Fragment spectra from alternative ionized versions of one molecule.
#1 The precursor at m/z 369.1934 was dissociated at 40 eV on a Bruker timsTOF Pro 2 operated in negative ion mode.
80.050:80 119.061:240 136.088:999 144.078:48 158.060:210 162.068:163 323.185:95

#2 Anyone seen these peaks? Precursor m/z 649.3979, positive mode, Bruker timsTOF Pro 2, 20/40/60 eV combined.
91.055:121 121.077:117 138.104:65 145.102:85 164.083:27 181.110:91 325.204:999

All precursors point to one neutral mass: 324.1952 from 369.1934 as [M+HCOO]-, 324.1953 from 649.3979 as [2M+H]+.
{"formula": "C19H24N4O", "fragments": "from the [2M+H]+ precursor, 325.204 C19H25N4O+; 181.110 C8H13N4O+; 145.102 C11H13+; 121.077 C7H9N2+; 91.055 C7H7+", "smiles": "O=C(NC1CCc2[nH]ncc2C1)NC(c1ccccc1)C1CCC1"}
